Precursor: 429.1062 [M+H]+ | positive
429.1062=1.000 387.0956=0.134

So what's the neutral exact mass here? 428.0984
Identify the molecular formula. C22H15F3N2O4
Give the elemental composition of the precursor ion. C22H16F3N2O4+
What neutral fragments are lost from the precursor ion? C2H2O (ketene) to 387.0956
Exam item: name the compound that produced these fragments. 8-methyl-4-oxo-3-(1-phenyl-1H-pyrazol-4-yl)-2-(trifluoromethyl)-4H-chromen-7-yl acetate
Top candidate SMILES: CC(=O)Oc1ccc2c(=O)c(-c3cnn(-c4ccccc4)c3)c(C(F)(F)F)oc2c1C
Which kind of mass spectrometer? Orbitrap ID-X
Energy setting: 20% (normalized)
